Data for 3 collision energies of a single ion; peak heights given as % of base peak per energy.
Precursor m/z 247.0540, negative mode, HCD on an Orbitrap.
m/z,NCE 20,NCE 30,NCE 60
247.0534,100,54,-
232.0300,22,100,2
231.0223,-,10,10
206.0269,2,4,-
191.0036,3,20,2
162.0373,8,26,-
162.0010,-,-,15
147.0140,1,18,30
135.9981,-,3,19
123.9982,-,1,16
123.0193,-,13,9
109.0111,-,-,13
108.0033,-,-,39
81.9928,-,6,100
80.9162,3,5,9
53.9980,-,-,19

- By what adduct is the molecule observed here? [M-H]-
- What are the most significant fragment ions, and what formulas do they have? 232.0300 C11H8N2O2S-; 231.0223 C11H7N2O2S-; 135.9981 C7H4OS-; 123.0193 C5H3N2O2-; 109.0111 C6H5S-; 108.0033 C6H4S-
- What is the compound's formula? C12H12N2O2S
- Structure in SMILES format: CSc1ccc(C(=O)c2[nH]c(=O)[nH]c2C)cc1
- So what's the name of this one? Enoximone
